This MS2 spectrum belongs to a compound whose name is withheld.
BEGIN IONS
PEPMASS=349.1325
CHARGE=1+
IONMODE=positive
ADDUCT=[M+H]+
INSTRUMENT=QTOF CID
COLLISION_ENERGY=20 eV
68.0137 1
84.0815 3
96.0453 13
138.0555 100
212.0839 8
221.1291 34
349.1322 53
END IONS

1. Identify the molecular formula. C18H21ClN2O3
2. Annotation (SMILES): N1(C(=O)c2c(CC)noc2C)CCC(Oc2ccccc2Cl)CC1
